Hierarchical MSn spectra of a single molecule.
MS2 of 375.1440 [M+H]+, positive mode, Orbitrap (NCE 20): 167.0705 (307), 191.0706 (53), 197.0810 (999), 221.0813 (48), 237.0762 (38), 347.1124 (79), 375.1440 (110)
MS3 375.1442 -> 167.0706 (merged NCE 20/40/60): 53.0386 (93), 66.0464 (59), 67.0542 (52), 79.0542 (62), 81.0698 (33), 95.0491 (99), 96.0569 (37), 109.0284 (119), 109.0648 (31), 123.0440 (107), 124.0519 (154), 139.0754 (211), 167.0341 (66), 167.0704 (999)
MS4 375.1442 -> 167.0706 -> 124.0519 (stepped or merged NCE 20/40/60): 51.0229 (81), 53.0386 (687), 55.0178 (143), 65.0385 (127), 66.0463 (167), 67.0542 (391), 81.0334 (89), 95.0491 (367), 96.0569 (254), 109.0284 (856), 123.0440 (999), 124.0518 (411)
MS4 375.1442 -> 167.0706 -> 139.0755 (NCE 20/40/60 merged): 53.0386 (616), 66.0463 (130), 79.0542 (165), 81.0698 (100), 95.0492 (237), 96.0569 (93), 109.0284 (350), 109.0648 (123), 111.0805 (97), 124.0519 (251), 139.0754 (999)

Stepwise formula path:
C20H23O7+ -(C11H12O4)-> C9H11O3+ -(C2H3O)-> C7H8O2+
C20H23O7+ -(C11H12O4)-> C9H11O3+ -(CO)-> C8H11O2+
{"formula": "C20H22O7", "class": "Furanoisoflavonoids", "name": "2,3,8,9,10-pentamethoxy-6a,11a-dihydro-6H-[1]benzofuro[3,2-c]chromene", "smiles": "c1(OC)cc2c(cc1OC)C1Oc3c(cc(OC)c(OC)c3OC)C1CO2"}
